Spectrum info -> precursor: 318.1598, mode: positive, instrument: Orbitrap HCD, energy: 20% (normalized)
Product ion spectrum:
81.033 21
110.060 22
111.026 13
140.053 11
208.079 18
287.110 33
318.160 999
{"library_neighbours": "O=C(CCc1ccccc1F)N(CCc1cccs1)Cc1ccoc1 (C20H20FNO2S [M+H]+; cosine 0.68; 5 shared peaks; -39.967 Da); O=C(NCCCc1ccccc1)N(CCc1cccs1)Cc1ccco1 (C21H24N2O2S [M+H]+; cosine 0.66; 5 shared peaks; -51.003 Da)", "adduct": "[M+H]+", "neutral_mass": "317.1528", "candidate_formulas": "C20H19N3O (-0.9 ppm), C11H25ClFN3O4 (+2.4 ppm), C9H24FN5O4S (-2.5 ppm), C10H25FN3O5P (+3.0 ppm), C17H20FN3O2 (-4.5 ppm); 15 CHNOPSFCl formulas within 5 ppm", "formula": "C20H19N3O", "smiles": "CC1(C)CC(=O)c2c(nn(-c3ccccc3)c2-c2cccnc2)C1", "name": "6,6-dimethyl-2-phenyl-3-(3-pyridinyl)-2,5,6,7-tetrahydro-4H-indazol-4-one"}
